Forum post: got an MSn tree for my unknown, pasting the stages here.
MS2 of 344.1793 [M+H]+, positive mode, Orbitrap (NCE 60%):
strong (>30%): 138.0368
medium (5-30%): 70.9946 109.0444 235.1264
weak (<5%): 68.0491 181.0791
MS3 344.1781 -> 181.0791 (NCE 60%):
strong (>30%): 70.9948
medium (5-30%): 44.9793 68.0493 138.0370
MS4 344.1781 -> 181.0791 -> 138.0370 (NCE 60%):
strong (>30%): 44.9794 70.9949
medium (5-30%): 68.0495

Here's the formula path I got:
C19H26N3OS+ -(C10H13NO)-> C9H13N2S+ -(C2H5N)-> C7H8NS+
Question: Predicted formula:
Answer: C19H25N3OS
Question: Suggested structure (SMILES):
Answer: Cc1cccc(OCC2CCCN(Cc3csc(C4CC4)n3)C2)n1
Question: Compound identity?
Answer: 2-({1-[(2-cyclopropyl-1,3-thiazol-4-yl)methyl]piperidin-3-yl}methoxy)-6-methylpyridine
